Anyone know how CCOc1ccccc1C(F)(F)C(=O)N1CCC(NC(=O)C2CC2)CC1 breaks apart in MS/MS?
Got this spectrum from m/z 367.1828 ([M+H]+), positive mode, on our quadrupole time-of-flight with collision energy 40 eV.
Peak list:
82.0660 = 11 "C5H8N+"; 107.0500 = 13; 124.0762 = 31 "C7H10NO+"; 152.1076 = 100; 153.0716 = 21 "C9H10FO+"; 231.1500 = 25; 284.1528 = 12; 319.1824 = 38
CCS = 178.3
